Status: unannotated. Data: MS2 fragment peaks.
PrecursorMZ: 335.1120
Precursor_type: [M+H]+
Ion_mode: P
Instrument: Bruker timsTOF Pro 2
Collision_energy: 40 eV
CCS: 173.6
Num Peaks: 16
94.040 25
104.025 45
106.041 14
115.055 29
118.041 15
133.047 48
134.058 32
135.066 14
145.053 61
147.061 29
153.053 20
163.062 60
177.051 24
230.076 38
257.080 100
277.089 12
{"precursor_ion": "C16H14F3N4O+", "formula": "C16H13F3N4O", "groups": "alcohol; aniline nitrogen; nitrile; benzene ring; pyrrolidine; trifluoromethyl", "smiles": "N#Cc1cnc(N2CC(O)CC2c2ccccc2C(F)(F)F)cn1"}
